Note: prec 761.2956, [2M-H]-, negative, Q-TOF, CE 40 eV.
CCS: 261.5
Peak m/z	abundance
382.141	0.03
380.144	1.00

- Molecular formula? C21H23N3O2S
